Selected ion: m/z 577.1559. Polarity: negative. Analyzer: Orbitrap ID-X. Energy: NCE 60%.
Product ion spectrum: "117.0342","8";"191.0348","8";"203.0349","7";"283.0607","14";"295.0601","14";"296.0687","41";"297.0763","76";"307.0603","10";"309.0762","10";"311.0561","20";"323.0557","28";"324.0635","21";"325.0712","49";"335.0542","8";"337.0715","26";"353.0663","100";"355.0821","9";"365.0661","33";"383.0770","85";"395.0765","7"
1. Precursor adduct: [M-H]-
2. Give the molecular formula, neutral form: C27H30O14
3. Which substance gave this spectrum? Isoviolanthin
4. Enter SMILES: c1(O)ccc(-c2cc(=O)c3c(O)c(C4OC(C)C(O)C(O)C4O)c(O)c(C4OC(CO)C(O)C(O)C4O)c3o2)cc1
